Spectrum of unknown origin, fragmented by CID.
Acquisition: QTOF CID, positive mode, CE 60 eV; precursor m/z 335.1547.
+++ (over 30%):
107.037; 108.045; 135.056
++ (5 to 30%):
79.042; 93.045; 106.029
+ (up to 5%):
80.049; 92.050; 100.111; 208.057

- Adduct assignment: [M+H]+
- Propose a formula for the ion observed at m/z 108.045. C6H6NO+
- Anyone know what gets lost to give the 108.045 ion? C10H17N3OS
- Molecular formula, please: C16H22N4O2S
- Structural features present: amide, thioether, piperidine, furan
- Give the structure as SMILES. Cc1occc1-c1nnc(SCC(=O)N2CCC(C)CC2)n1C
